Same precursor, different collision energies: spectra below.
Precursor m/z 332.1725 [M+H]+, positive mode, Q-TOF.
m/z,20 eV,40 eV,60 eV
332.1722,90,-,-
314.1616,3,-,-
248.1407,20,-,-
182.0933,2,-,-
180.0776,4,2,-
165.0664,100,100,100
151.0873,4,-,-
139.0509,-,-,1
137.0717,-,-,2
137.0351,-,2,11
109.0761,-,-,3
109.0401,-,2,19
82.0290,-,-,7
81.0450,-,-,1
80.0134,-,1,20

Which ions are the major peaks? 248.1407 C13H18N3O2+; 165.0664 C8H9N2O2+; 137.0351 C6H5N2O2+; 109.0401 C5H5N2O+; 80.0134 C4H2NO+. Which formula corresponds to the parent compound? C16H21N5O3. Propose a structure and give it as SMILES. Cc1c(C(=O)NC2CCCC2Oc2cn[nH]c2)nn2c1OCCC2.
